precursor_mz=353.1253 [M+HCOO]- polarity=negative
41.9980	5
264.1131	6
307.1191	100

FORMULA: C17H16N4O2
NEUTRAL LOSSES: CH2O2 (formic acid from the adduct) to 307.1191
GROUPS: amide; benzene ring; imidazole
SMILES: NC(=O)Cn1c(CNC(=O)c2ccccc2)nc2ccccc21
INSTRUMENT: Orbitrap ID-X
COLLISION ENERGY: NCE 20
